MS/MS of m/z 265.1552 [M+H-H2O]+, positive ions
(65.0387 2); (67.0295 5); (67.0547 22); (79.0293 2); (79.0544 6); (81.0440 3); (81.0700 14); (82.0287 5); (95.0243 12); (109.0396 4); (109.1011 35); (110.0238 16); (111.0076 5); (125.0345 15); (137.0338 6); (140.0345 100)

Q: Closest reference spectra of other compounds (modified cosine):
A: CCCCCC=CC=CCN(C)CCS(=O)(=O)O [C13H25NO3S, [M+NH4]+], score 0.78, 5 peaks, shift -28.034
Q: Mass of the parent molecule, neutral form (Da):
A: 282.1580
Q: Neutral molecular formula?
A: C14H22N2O4
Q: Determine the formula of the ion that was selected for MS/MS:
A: C14H21N2O3+
Q: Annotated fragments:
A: 140.0345 C6H6NO3+; 137.0338 C6H5N2O2+; 125.0345 C5H5N2O2+; 110.0238 C5H4NO2+; 109.1011 C8H13+; 95.0243 C4H3N2O+; 81.0700 C6H9+; 67.0547 C5H7+
Q: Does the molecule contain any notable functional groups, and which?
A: amide; alcohol; methoxy
Q: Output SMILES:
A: COCc1nocc1C(=O)NCC1(O)CCCC1(C)C
Q: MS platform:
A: Bruker timsTOF Pro 2
Q: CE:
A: 40 eV
Q: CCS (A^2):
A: 160.5
